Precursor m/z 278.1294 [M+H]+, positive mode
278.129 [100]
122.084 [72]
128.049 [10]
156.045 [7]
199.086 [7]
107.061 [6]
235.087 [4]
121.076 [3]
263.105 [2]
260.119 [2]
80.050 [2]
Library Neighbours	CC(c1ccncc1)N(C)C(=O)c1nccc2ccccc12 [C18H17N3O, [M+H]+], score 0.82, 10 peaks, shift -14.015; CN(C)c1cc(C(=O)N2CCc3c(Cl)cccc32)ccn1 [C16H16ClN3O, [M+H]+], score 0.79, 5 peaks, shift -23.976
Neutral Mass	277.1215
Formula	C17H15N3O
Fragments	156.045 C10H6NO+; 128.049 C9H6N+; 122.084 C7H10N2+
Smiles	CN(Cc1ccncc1)C(=O)c1nccc2ccccc12
Name	N-methyl-N-[(pyridin-4-yl)methyl]isoquinoline-1-carboxamide
Instrument	Bruker timsTOF Pro 2
Collision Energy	20 eV
Ccs	170.5
